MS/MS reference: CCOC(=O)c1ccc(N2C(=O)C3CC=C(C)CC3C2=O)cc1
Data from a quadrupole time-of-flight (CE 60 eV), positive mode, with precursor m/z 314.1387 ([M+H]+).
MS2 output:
| m/z | rel. int. |
|---|---|
| 128.0496 | 14 |
| 121.0283 | 11 |
| 108.0447 | 27 |
| 103.0183 | 19 |
| 95.0857 | 35 |
| 93.0702 | 44 |
| 92.0500 | 18 |
| 91.0544 | 53 |
| 77.0389 | 100 |
| 75.0232 | 12 |
| 67.0546 | 26 |
| 65.0388 | 13 |
CCS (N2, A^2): 177.8
